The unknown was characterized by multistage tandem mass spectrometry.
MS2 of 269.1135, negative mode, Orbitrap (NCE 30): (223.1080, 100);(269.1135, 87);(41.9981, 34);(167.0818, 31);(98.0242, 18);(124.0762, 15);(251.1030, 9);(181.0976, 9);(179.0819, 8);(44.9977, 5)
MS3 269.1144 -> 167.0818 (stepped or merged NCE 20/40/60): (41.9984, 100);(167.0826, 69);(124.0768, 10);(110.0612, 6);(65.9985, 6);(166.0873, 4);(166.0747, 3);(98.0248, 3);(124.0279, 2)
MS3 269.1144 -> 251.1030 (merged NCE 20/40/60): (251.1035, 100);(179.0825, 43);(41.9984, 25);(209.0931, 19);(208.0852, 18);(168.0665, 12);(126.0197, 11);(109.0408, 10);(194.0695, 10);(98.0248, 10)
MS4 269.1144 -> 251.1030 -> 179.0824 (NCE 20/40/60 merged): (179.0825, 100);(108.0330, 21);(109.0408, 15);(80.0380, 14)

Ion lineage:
C12H17N2O5- -(C4H6O3)-> C8H11N2O2-
C12H17N2O5- -(H2O)-> C12H15N2O4- -(C3H4O2)-> C9H11N2O2-
{"adduct": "[M-H]-", "formula": "C12H18N2O5", "smiles": "Cc1noc(C(C)C)c1C(=O)NCC(C)(O)C(=O)O", "name": "2-hydroxy-2-methyl-3-{[3-methyl-5-(propan-2-yl)-1,2-oxazol-4-yl]formamido}propanoic acid"}
